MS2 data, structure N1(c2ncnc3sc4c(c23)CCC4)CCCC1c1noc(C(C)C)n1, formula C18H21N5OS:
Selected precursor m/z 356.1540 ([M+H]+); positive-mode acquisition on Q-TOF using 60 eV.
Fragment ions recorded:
70.0656 14
148.0216 14
175.0330 100
177.0425 20
189.0427 19
190.0468 21
192.0594 24
202.0438 24
203.0537 12
204.0596 45
215.0600 9
216.0599 35
217.0608 24
218.0702 9
228.0607 15
229.0649 19
242.0745 10
244.0911 65
271.1010 35
Collision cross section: 185.6
